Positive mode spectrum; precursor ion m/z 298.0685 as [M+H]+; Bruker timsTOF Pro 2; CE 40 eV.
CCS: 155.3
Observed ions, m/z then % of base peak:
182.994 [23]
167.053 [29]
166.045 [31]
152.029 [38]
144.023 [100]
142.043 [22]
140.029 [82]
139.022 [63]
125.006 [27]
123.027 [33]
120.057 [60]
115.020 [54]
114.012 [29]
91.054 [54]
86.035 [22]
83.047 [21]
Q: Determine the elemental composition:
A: C12H15N3O2S2
Q: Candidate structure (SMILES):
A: CSc1ccc(OCCn2cnnc2S(C)=O)cc1
Q: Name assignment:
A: 3-methanesulfinyl-4-{2-[4-(methylsulfanyl)phenoxy]ethyl}-4H-1,2,4-triazole
